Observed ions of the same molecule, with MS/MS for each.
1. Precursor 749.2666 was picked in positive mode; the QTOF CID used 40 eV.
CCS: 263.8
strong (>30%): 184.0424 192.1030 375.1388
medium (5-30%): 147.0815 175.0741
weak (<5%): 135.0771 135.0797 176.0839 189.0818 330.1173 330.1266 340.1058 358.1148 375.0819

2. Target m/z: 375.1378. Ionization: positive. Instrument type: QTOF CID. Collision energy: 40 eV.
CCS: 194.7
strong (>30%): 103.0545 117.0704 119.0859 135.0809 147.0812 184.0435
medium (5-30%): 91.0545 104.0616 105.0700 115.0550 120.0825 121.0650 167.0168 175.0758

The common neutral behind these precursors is 374.1297 from 749.2666 as [2M+H]+; 374.1305 from 375.1378 as [M+H]+.
Q: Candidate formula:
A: C19H22N2O4S
Q: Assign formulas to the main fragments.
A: from the [M+H]+ precursor, 184.0435 C8H10NO2S+; 147.0812 C10H11O+; 135.0809 C9H11O+; 117.0704 C9H9+; 103.0545 C8H7+
Q: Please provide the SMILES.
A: N(C(=O)COc1ccc2c(c1)CCC2)C(C)c1cccc(S(N)(=O)=O)c1
